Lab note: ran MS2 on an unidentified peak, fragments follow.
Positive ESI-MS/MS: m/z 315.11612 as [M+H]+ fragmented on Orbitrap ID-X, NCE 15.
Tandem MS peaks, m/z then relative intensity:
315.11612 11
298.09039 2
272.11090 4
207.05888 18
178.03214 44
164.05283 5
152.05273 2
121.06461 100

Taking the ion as [M+H]+, the neutral mass is 315.11612 - 1.0073 = 314.1088 Da.
Only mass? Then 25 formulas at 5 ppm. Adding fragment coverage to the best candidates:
C17H18N2O2S -0.2 ppm, 100%
C8H20FN6O2PS -0.5 ppm, 100%
C16H20ClFO3 +1.1 ppm, 67%
C14H19FN2O3S -3.8 ppm, 100%
C10H15FN8OS +4.7 ppm, 97%
Rather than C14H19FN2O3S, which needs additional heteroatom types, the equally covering C17H18N2O2S is selected (-0.2 ppm, RDBE 10).
Which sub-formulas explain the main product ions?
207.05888 C10H11N2OS+, loss of C7H8O
178.03214 C9H8NOS+, loss of C8H11NO
121.06461 C8H9O+, loss of C9H10N2OS
Verdict: 4-ETHYL-N-[(2-METHOXYPHENYL)METHYL]-4H-THIENO[3,2-B]PYRROLE-5-CARBOXAMIDE, formula C17H18N2O2S, SMILES CCn1c(C(=O)NCc2ccccc2OC)cc2sccc21.
Heads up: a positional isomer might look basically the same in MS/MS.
